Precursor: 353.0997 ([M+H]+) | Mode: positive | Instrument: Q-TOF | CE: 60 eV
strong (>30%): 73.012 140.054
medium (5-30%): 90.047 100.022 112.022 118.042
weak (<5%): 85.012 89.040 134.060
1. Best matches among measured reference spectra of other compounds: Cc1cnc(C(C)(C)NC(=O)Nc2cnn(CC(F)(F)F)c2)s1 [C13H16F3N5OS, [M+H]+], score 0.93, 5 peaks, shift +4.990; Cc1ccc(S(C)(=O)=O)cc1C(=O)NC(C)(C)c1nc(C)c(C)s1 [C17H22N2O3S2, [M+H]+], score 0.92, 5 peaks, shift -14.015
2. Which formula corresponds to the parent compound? C16H20N2O3S2
3. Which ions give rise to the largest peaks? 140.054 C7H10NS+, 118.042 C8H6O+, 100.022 C4H6NS+, 90.047 C7H6+
4. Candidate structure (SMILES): Cc1cnc(C(C)(C)NC(=O)c2cccc(CS(C)(=O)=O)c2)s1
